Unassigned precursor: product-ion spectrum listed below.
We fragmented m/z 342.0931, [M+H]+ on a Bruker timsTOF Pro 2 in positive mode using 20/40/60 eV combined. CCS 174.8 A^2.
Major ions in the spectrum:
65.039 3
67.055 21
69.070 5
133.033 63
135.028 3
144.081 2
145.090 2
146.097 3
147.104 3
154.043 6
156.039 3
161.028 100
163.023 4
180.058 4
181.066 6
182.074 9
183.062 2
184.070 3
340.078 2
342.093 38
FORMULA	C16H20ClNO3S
RDBE	7
SMILES	Cc1cc(Cl)cc2c1N(C(=O)C1CCS(=O)(=O)CC1)CCC2
